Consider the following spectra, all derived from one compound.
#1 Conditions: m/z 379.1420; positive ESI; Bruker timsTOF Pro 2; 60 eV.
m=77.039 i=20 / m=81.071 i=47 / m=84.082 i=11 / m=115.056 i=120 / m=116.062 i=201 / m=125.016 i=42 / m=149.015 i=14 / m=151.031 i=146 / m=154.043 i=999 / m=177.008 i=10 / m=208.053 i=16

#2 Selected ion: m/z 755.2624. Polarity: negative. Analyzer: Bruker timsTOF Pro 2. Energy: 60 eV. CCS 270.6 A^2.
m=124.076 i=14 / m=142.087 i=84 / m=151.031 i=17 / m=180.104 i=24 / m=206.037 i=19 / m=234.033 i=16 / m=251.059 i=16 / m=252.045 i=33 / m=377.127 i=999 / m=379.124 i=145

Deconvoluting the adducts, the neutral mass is 378.1347 from 379.1420 as [M+H]+, 378.1348 from 755.2624 as [2M-H]-.
Q: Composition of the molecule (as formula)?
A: C19H23ClN2O4
Q: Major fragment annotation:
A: from the [M+H]+ precursor, 154.043 C8H9ClN+; 151.031 C9H8Cl+; 116.062 C9H8+; 115.056 C9H7+; 81.071 C6H9+
Q: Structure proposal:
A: CN1C(=O)CC(C(=O)NC2CCC(C(=O)O)CC2)C1c1cccc(Cl)c1
